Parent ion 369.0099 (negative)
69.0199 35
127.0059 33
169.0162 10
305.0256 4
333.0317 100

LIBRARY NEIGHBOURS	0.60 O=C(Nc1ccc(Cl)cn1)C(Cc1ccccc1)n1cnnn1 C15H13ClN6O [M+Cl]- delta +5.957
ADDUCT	[M+Cl]-
NEUTRAL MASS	334.0404
FORMULA	C13H11ClN6OS
FRAGMENTS	333.0317 C13H10ClN6OS-
SMILES	O=C(CC(c1ccsc1)n1cnnn1)Nc1ccc(Cl)cn1
INSTRUMENT	Orbitrap ID-X
COLLISION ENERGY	NCE 15
